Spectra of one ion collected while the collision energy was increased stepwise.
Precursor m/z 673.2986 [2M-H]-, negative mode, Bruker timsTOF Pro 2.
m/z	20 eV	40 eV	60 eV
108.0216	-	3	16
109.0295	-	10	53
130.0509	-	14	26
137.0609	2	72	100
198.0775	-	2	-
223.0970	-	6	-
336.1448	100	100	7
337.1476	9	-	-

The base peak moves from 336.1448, C17H22NO6-, at the lowest energy to 137.0609, C8H9O2-, at the highest.
Question: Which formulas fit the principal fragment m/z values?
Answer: 336.1448 C17H22NO6-, 137.0609 C8H9O2-, 130.0509 C5H8NO3-, 109.0295 C6H5O2-, 108.0216 C6H4O2-
Question: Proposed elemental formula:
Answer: C17H23NO6
Question: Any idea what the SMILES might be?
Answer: CCOc1ccccc1OCCCC(=O)N1CCOCC1C(=O)O
